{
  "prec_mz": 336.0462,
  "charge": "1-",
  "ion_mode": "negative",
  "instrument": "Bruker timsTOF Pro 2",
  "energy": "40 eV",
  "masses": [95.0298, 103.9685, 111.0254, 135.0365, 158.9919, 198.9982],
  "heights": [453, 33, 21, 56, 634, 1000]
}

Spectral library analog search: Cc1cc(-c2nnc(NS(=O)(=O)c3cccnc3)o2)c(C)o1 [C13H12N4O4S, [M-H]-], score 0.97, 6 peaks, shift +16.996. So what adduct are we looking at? [M-H]-. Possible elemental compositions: C14H12FN3O4S (+0.7 ppm), C9H19Cl2FN3O3P (+2.9 ppm), C22H11NOS (-7.9 ppm), C18H12NO4P (+9.1 ppm); 96 CHNOPSFCl formulas within 10 ppm. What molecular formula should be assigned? C14H12FN3O4S. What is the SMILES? Cc1cc(-c2nnc(NS(=O)(=O)c3ccc(F)cc3)o2)c(C)o1. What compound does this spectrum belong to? N-[5-(2,5-dimethylfuran-3-yl)-1,3,4-oxadiazol-2-yl]-4-fluorobenzene-1-sulfonamide.
